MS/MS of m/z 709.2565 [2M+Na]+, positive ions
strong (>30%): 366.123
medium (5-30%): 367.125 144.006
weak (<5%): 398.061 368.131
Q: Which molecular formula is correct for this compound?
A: C18H18FN3O3
Q: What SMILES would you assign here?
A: O=C(NC1CCN(C(=O)c2cccnc2O)CC1)c1ccc(F)cc1
Q: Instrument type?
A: Bruker timsTOF Pro 2
Q: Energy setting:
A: 20/40/60 eV combined
Q: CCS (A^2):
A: 250.5
